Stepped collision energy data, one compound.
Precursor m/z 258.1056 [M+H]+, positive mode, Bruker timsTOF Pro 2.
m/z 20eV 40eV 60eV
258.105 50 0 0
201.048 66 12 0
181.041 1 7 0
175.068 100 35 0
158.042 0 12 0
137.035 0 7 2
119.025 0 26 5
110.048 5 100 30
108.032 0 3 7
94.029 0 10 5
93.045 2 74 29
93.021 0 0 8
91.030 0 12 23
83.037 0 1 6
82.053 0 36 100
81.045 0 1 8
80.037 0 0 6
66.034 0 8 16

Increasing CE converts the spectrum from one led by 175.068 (C7H9F2N2O+) to one led by 82.053 (C4H6N2+).
fragments	201.048 C8H7F2N2O2+; 175.068 C7H9F2N2O+; 158.042 C7H6F2NO+; 93.045 C5H5N2+; 82.053 C4H6N2+; 66.034 C4H4N+
formula	C11H13F2N3O2
smiles	C=CCNC(=O)Nc1cccc(OCC(F)F)n1
